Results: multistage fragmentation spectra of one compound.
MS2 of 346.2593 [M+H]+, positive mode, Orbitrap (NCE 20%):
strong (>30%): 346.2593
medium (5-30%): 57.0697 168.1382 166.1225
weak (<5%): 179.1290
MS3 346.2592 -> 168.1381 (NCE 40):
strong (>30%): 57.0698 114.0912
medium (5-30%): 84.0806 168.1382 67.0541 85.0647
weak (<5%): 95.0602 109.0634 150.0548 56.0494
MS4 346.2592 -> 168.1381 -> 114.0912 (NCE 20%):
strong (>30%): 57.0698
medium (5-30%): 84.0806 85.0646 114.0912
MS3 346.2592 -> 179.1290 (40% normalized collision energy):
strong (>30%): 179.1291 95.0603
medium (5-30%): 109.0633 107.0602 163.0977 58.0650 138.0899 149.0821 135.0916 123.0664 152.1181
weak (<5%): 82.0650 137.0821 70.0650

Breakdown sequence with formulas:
C19H32N5O+ -(C9H14N4)-> C10H18NO+ -(C4H6)-> C6H12NO+
C19H32N5O+ -(C10H17NO)-> C9H15N4+
{"formula": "C19H31N5O", "smiles": "CN(C)c1cc(N(C2CC2)C2CCN(C(=O)C(C)(C)C)CC2)ncn1"}
